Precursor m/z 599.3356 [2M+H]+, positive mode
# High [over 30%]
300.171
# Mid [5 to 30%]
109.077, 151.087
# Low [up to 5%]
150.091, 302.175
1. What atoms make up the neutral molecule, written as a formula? C17H21N3O2
2. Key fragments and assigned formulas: 300.171 C17H22N3O2+; 151.087 C8H11N2O+; 109.077 C6H9N2+
3. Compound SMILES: Cc1c(CCC(=O)N2c3ccccc3OCC2C)cnn1C
4. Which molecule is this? 3-(1,5-dimethyl-1H-pyrazol-4-yl)-1-(3-methyl-3,4-dihydro-2H-1,4-benzoxazin-4-yl)propan-1-one
5. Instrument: Bruker timsTOF Pro 2
6. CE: 40 eV
7. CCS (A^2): 236.7
